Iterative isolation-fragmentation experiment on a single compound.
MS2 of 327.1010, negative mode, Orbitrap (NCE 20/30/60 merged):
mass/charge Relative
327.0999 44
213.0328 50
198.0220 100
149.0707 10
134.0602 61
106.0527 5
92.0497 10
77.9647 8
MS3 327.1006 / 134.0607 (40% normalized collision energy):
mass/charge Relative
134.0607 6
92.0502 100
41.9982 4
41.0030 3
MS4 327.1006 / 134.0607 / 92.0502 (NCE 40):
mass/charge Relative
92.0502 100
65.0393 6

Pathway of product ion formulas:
C14H19N2O5S-, minus C6H11NO4S gives C8H8NO-, minus C2H2O gives C6H6N-
Question: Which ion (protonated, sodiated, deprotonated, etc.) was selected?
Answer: [M-H]-
Question: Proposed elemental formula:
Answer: C14H20N2O5S
Question: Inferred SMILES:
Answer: CC(=O)Nc1ccc(S(=O)(=O)NC(CC(C)C)C(=O)O)cc1
Question: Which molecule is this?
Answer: (S)-2-(4-acetamidophenylsulfonamido)-4-methylpentanoic acid
